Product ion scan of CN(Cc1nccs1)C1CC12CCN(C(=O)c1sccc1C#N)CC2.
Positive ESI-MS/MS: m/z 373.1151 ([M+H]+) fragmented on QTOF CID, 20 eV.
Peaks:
| m/z | rel. int. |
|---|---|
| 373.1159 | 100 |
| 288.1172 | 51 |
| 245.0750 | 30 |
| 232.9844 | 16 |
| 98.0065 | 3 |
| 243.0590 | 2 |
Ion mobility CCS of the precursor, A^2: 178.6
